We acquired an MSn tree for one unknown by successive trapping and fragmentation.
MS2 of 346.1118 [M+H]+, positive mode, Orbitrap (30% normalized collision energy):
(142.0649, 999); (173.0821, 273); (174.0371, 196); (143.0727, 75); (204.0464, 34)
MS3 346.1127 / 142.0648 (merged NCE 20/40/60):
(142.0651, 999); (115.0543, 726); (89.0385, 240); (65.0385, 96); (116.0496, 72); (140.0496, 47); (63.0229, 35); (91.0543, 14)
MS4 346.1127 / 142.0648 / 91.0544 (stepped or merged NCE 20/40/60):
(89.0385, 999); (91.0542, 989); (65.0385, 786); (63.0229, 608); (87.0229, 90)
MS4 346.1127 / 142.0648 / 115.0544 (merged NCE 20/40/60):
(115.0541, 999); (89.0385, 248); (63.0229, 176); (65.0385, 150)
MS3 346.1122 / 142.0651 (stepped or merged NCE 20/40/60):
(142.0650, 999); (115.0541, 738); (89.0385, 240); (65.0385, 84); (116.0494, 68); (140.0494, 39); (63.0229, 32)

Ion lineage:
C19H16N5S+, minus C9H8N4S gives C10H8N+, minus C3HN gives C7H7+
C19H16N5S+, minus C9H8N4S gives C10H8N+, minus CHN gives C9H7+
Q: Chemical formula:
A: C19H15N5S
Q: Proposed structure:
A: Cn1c2ccccc2n2c(SCc3cnc4ccccc4c3)nnc12
